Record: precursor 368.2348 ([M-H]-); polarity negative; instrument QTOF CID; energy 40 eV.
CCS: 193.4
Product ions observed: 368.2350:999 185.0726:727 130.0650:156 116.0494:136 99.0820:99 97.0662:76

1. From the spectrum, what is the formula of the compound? C22H31N3O2
2. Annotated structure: O=C(NCCc1c[nH]c2ccccc12)N1CCC(OCC2CCCC2)CC1
3. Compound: 4-(cyclopentylmethoxy)-N-[2-(1H-indol-3-yl)ethyl]piperidine-1-carboxamide
